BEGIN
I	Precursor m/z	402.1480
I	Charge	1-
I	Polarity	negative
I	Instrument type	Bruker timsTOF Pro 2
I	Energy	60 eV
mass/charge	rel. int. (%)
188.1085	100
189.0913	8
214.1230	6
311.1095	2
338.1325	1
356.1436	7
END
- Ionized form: [M+HCOO]-
- Composition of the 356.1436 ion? C21H23ClNO2-
- Based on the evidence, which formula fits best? C21H24ClNO2
- Identified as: N-[1-(4-chlorophenyl)-3-hydroxypropyl]pentacyclo[5.4.0.0^{2,6}.0^{3,10}.0^{5,9}]undecane-8-carboxamide
- Compound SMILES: O=C(NC(CCO)c1ccc(Cl)cc1)C1C2C3CC4C5C3CC2C5C41
